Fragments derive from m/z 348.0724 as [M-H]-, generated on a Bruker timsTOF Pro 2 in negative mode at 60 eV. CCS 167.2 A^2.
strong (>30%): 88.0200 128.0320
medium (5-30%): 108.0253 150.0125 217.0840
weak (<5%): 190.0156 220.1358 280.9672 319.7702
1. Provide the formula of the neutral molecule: C17H14ClF2N3O
2. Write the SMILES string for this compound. O=C(NCCc1c[nH]c2c(Cl)cccc12)C(F)(F)c1cccnc1
